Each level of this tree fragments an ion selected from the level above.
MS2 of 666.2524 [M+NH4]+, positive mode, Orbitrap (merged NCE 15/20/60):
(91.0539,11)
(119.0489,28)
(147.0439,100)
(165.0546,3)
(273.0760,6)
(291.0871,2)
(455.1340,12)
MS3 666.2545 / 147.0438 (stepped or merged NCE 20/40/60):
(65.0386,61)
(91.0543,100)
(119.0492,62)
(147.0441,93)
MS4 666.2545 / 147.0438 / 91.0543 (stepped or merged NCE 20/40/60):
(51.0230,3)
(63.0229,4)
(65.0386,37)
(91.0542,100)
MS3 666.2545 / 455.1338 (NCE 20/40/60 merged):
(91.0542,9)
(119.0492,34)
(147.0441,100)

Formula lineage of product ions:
C35H40NO12+, minus C26H33NO10 gives C9H7O2+, minus C2O2 gives C7H7+
C35H40NO12+, minus C11H17NO3 gives C24H23O9+
1. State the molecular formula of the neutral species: C35H36O12
2. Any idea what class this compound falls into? Hydroxycinnamic acids and derivatives
3. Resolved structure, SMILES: CC1CC(OC2OC(COC(=O)C=Cc3ccc(O)cc3)C(OC(=O)C=Cc3ccc(O)cc3)C(O)C2O)Cc2cc(O)cc(O)c21
4. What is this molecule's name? feroxin B
